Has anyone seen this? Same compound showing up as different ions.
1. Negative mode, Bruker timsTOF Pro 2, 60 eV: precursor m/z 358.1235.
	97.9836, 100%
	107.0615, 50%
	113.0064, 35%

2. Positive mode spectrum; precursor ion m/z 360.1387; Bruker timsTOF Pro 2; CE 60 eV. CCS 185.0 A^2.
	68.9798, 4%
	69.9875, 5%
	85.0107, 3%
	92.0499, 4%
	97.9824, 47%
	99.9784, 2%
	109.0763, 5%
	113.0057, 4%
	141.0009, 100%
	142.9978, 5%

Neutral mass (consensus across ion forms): 359.1308 from 358.1235 as [M-H]-; 359.1314 from 360.1387 as [M+H]+
Question: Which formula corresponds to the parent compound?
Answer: C18H21N3O3S
Question: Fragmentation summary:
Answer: from the [M-H]- precursor, 113.0064 C5H5OS-; 107.0615 C6H7N2-
Question: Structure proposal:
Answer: COc1csc(C(=O)N2CCCC(C(=O)Nc3ccc(C)cn3)C2)c1
Question: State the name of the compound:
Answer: 1-(4-methoxythiophene-2-carbonyl)-N-(5-methylpyridin-2-yl)piperidine-3-carboxamide
